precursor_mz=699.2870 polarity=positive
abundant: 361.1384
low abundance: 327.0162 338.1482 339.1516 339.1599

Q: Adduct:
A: [2M+Na]+
Q: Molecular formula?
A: C17H18N6O2
Q: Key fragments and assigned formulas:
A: 361.1384 C17H18N6NaO2+
Q: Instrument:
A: Bruker timsTOF Pro 2
Q: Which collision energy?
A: 20 eV
Q: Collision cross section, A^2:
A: 250.6
